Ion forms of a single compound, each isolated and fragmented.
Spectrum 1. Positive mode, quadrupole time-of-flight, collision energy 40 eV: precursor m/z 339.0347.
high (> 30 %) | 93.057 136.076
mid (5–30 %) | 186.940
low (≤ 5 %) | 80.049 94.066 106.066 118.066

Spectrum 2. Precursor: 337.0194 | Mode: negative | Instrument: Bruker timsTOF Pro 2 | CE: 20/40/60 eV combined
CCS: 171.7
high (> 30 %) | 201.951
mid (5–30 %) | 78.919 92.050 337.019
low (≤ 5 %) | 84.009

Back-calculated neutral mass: 338.0274 from 339.0347 as [M+H]+, 338.0267 from 337.0194 as [M-H]-.
Formula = C14H15BrN2O3
Fragments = from the [M+H]+ precursor, 186.940 C6H4BrO2+; 136.076 C8H10NO+; 106.066 C7H8N+; 93.057 C6H7N+
Smiles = Cc1cc(Br)oc1C(=O)NC(CO)Cc1ccncc1
